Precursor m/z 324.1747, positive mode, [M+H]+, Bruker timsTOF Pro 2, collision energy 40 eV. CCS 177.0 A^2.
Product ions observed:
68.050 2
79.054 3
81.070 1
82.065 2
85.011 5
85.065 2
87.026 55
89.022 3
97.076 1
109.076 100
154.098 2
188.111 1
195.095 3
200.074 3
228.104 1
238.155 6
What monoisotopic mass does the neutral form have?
323.1667
Any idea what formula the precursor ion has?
C16H26N3O2S+
MS2 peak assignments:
238.155 C12H20N3O2+, 109.076 C6H9N2+, 87.026 C4H7S+, 85.011 C4H5S+
Peak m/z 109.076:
C6H9N2+
What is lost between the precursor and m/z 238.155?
C4H6S
Determine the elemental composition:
C16H25N3O2S
Sum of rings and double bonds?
6
What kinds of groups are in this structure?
amide, thioether, pyrazole
Output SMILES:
Cc1cc(C)n(CC(=O)N(CC2CCCO2)C2CCSC2)n1
